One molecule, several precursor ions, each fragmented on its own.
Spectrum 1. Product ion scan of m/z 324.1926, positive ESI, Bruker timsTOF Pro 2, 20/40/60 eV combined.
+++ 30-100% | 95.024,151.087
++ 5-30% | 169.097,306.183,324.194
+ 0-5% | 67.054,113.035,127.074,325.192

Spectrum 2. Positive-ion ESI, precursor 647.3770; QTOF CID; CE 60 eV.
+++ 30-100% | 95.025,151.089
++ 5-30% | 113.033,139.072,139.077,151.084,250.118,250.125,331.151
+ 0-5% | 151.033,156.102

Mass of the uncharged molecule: 323.1853 from 324.1926 as [M+H]+, 323.1849 from 647.3770 as [2M+H]+.
formula: C16H25N3O4
fragments: from the [M+H]+ precursor, 306.183 C16H24N3O3+, 151.087 C8H11N2O+, 95.024 C4H3N2O+
smiles: CC(C)(C)n1cc(C(=O)NCC(C(=O)O)C2CCOCC2)cn1
